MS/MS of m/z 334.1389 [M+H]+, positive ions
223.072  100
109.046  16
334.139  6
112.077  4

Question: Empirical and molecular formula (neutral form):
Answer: C17H20FN3OS
Question: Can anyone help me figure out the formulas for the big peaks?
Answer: 223.072 C11H12FN2S+, 112.077 C6H10NO+, 109.046 C7H6F+
Question: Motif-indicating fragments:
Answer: 109.046 = fluorobenzyl
Question: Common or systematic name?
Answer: 3-amino-N-{5-[(2-fluorophenyl)methyl]-4-methyl-1,3-thiazol-2-yl}cyclopentane-1-carboxamide
Question: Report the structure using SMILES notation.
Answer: Cc1nc(NC(=O)C2CCC(N)C2)sc1Cc1ccccc1F
Question: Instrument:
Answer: Bruker timsTOF Pro 2
Question: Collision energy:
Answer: 20/40/60 eV combined
Question: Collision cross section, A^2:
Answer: 180.5
